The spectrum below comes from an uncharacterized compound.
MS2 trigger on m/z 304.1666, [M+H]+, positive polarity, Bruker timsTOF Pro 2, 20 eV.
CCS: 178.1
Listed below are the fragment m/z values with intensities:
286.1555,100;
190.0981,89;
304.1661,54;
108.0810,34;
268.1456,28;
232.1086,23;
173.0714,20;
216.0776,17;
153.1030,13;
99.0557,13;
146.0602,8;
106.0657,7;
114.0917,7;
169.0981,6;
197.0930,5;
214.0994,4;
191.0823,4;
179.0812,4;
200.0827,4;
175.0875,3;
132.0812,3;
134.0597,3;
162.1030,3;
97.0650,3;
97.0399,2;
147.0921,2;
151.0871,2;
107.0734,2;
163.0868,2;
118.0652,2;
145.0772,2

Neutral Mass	303.1583
Neutral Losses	H2O (water) to 286.1555, H4O2 (two waters) to 268.1456
Formula	C16H21N3O3
Rdbe	8
Groups	amide; alcohol; benzene ring
Smiles	Cc1ccc(NC(=O)Cc2noc(CC(O)C(C)C)n2)cc1
